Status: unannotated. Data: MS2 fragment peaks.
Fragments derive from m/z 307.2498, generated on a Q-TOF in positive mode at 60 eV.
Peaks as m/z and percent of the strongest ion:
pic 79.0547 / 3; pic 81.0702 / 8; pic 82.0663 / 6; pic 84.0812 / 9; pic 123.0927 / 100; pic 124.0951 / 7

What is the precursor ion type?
[M+H]+
Dominant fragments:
123.0927 C7H11N2+; 84.0812 C5H10N+; 82.0663 C5H8N+; 81.0702 C6H9+
Which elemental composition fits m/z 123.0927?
C7H11N2+
How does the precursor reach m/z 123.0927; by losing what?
C10H20N2O
Marker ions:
84.0812 = tetrahydropyridinium (piperidine type)
Formula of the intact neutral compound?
C17H30N4O
Moieties:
amide, secondary amine, piperidine, pyrazole
Tentative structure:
[nH]1nc(C)c(C(C)C(=O)NC2CC(C)(C)NC(C)(C)C2)c1C
